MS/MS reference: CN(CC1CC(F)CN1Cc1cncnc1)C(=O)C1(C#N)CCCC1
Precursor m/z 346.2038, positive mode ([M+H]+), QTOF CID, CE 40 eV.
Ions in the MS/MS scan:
+++ (above 30% of base peak): 194.109 95.061 93.045 | ++ (5-30%): 252.152 215.117 174.102 165.103 122.071 94.065 80.050 68.050 66.034 | + (below 5%): 223.125 172.088 114.072 67.055
